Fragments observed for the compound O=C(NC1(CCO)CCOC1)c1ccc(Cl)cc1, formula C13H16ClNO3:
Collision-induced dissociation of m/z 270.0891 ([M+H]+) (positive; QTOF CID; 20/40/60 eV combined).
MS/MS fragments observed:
+++ (30-100%):
270.090 [C13H17ClNO3+]	138.996 [C7H4ClO+]	111.000 [C6H4Cl+]
++ (5-30%):
252.080 [C13H15ClNO2+]	156.022 [C7H7ClNO+]	115.076 [C6H11O2+]	97.066 [C6H9O+]	75.024 [C6H3+]
+ (0-5%):
138.011 [C7H5ClN+]	113.016 [C6H6Cl+]	79.055 [C6H7+]	77.039 [C6H5+]	74.016 [C6H2+]
